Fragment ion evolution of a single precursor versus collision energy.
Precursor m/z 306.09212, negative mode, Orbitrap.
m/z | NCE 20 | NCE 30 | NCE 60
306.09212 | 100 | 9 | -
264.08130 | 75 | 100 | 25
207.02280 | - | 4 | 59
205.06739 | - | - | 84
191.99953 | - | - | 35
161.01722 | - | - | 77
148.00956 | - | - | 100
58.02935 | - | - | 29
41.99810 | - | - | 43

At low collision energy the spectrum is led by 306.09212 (C14H16N3O3S-); at high energy, 148.00956 (C7H4N2S-) takes over.
1. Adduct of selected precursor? [M-H]-
2. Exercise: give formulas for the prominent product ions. 264.08130 C12H14N3O2S-, 207.02280 C9H7N2O2S-, 205.06739 C10H11N3S-, 191.99953 C8H4N2O2S-, 161.01722 C8H5N2S-, 148.00956 C7H4N2S-, 58.02935 C2H4NO-, 41.99810 CNO-
3. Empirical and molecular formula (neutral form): C14H17N3O3S
4. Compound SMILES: COC(=O)c1cnc(NCCCNC(C)=O)c2ccsc12
